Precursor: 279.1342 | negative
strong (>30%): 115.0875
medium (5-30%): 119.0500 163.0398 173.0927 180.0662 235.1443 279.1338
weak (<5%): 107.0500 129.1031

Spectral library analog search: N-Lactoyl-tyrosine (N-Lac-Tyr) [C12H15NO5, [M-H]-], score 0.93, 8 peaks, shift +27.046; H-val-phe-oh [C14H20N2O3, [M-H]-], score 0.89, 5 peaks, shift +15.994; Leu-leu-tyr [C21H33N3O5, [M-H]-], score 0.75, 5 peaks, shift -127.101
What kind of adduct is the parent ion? [M-H]-
Possible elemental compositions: C15H21FN2S (+1.9 ppm), C12H22F2N2OS (-2.2 ppm), C14H20N2O4 (-3.0 ppm), C13H23F2O2P (+3.9 ppm); 8 CHNOPSFCl formulas within 5 ppm
Chemical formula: C14H20N2O4
What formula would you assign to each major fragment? 235.1443 C13H19N2O2-, 180.0662 C9H10NO3-, 173.0927 C7H13N2O3-, 163.0398 C9H7O3-, 119.0500 C8H7O-, 115.0875 C5H11N2O-, 107.0500 C7H7O-
What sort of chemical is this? Organic acids and derivatives > Carboxylic acids and derivatives > Amino acids, peptides, and analogues
Name: Val-Tyr
Deduced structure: CC(C)C(N)C(=O)NC(Cc1ccc(O)cc1)C(=O)O
Instrument: Orbitrap ID-X
Energy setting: NCE 30
